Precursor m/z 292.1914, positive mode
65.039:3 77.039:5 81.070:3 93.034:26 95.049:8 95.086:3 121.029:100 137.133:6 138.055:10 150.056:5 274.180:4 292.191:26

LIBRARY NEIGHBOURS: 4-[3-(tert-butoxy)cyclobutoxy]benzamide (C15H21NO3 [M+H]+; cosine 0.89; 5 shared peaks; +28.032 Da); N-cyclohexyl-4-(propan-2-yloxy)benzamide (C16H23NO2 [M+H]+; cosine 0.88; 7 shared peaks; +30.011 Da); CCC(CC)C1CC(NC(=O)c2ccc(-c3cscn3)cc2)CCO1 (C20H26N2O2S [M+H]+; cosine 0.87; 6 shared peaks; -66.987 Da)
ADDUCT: [M+H]+
FORMULA: C17H25NO3
PRECURSOR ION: C17H26NO3+
FRAGMENTS: 274.180 C17H24NO2+, 150.056 C8H8NO2+, 138.055 C7H8NO2+, 137.133 C10H17+, 121.029 C7H5O2+, 95.049 C6H7O+, 93.034 C6H5O+, 77.039 C6H5+
NEUTRAL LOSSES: H2O (water) to 274.180
SMILES: CC(C)(CNC(=O)c1cccc(O)c1)CC1CCOCC1
INSTRUMENT: Bruker timsTOF Pro 2
COLLISION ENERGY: stepped 20/40/60 eV
CCS: 175.0
